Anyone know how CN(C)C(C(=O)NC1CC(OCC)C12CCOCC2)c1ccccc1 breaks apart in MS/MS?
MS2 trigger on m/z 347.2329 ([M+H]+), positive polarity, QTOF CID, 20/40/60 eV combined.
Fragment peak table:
91.055 52
105.071 52
118.066 37
132.082 38
134.097 999
347.234 533
CCS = 188.0
